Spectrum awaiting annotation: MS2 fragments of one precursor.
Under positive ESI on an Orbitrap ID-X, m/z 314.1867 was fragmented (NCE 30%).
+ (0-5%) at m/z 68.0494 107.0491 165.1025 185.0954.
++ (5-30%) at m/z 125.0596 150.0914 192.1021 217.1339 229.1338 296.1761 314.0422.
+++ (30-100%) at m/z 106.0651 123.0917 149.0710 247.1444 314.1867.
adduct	[M+H]+
precursor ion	C18H24N3O2+
formula	C18H23N3O2
smiles	O=C(CC1(n2cccc2)CCOCC1)NCCc1ccccn1
name	EiM08-39196
